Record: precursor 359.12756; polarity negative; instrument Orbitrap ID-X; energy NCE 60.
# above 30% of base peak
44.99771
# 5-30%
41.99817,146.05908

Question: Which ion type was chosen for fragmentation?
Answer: [M+HCOO]-
Question: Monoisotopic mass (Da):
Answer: 314.1291
Question: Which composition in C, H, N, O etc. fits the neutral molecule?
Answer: C15H15FN6O
Question: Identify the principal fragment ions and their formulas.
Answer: 146.05908 C7H6N4-, 41.99817 CNO-
Question: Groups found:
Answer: urea, pyridine, pyrazole, aryl fluoride
Question: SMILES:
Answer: c1(CNC(=O)Nc2cnc3c(c2)c(C)nn3C)ncccc1F
